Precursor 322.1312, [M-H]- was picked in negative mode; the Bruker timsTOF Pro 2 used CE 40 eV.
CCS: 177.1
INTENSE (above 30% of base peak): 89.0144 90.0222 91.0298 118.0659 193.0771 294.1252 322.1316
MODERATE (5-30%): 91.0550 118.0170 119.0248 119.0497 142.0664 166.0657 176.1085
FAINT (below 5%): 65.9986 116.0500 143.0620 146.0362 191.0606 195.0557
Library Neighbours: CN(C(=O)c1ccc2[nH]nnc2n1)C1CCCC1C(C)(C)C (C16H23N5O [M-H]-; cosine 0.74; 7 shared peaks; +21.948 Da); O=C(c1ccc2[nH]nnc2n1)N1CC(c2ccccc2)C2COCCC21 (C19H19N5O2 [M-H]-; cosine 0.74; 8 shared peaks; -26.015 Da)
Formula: C17H17N5O2
Fragments: 176.1085 C11H14NO-; 142.0664 C10H8N-; 119.0497 C8H7O-; 118.0659 C8H8N-; 91.0550 C7H7-
Groups: amide, benzene ring, pyridine
Smiles: O=C(c1ccc2[nH]nnc2n1)N1CCCOC(c2ccccc2)C1
